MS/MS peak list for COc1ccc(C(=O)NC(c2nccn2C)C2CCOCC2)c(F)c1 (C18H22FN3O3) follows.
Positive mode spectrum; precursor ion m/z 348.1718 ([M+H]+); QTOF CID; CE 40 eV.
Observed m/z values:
mz:83.062 int:2.2, mz:95.061 int:9.5, mz:96.069 int:9.1, mz:133.077 int:4.0, mz:134.085 int:4.4, mz:146.085 int:2.9, mz:147.093 int:8.3, mz:149.108 int:100.0, mz:151.124 int:6.8, mz:153.036 int:32.3, mz:159.092 int:3.1, mz:161.108 int:27.6, mz:179.119 int:38.4
